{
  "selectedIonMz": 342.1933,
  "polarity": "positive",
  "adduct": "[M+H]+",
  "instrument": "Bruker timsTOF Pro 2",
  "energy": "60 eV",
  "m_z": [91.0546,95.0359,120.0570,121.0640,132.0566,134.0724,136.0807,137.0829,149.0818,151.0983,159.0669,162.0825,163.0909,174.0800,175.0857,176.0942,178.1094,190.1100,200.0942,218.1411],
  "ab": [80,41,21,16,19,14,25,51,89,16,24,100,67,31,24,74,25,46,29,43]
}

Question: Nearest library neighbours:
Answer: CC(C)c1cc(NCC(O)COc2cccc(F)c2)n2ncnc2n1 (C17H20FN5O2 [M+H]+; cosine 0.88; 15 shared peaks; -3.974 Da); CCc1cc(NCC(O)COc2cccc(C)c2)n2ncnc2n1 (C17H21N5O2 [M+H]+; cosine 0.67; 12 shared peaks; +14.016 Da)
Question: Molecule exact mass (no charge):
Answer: 341.1852
Question: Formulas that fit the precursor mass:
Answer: C18H23N5O2 (+2.5 ppm), C15H27ClF3N3 (+4.3 ppm), C13H29FN3O4P (-5.7 ppm), C11H28FN7S2 (+8.4 ppm); 32 CHNOPSFCl formulas within 10 ppm
Question: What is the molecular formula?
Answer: C18H23N5O2
Question: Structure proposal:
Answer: Cc1cccc(OCC(O)CNc2cc(C(C)C)nc3ncnn23)c1
